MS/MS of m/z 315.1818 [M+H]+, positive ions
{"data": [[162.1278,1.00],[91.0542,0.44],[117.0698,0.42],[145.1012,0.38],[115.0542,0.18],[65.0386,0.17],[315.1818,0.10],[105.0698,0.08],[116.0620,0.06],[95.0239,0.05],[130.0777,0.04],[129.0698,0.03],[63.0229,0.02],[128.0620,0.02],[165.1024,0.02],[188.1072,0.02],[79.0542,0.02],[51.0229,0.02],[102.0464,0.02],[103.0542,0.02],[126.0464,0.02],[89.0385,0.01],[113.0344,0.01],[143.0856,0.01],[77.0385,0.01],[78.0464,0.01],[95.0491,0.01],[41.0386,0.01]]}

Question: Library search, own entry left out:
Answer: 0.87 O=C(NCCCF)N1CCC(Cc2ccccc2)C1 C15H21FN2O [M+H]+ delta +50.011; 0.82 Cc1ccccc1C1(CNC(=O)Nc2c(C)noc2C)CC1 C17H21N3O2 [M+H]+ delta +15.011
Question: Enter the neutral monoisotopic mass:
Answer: 314.1743
Question: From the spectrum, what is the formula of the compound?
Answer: C17H22N4O2
Question: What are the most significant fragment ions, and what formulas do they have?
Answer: 162.1278 C11H16N+, 145.1012 C11H13+, 117.0698 C9H9+, 116.0620 C9H8+, 115.0542 C9H7+, 105.0698 C8H9+, 91.0542 C7H7+, 65.0386 C5H5+
Question: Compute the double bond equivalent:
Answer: 9
Question: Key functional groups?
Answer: methoxy; urea; benzene ring; pyrrolidine; pyrazole
Question: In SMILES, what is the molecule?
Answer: COc1nn(C)cc1NC(=O)N1CCC(Cc2ccccc2)C1
Question: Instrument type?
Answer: Orbitrap ID-X, MSn scans merged into one pseudo-MS2
Question: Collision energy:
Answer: merged NCE 20/30/40/60
